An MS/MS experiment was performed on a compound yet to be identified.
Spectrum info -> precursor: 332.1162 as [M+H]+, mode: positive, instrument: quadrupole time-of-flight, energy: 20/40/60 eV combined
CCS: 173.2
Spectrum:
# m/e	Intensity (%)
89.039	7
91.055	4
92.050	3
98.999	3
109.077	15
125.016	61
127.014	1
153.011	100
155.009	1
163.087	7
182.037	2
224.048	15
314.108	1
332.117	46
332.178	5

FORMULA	C17H18ClN3O2
SMILES	Cc1c(Cl)cccc1C(=O)NCCC(=O)NCc1cccnc1
